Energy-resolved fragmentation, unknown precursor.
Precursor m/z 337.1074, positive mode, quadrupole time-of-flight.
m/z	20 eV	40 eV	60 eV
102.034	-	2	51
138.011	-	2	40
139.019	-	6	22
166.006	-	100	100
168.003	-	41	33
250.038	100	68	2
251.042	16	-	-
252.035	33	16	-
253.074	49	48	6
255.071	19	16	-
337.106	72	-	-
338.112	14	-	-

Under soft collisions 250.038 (C11H9ClN3O2+) leads; under hard collisions 166.006 (C8H5ClNO+) leads.
What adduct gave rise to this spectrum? [M+H]+
Which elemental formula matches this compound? C15H17ClN4O3
Translate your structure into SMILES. Cc1nc(CNc2ccc(C(=O)N3CCOCC3)c(Cl)c2)no1
Record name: 3-chloro-N-[(5-methyl-1,2,4-oxadiazol-3-yl)methyl]-4-(morpholine-4-carbonyl)aniline
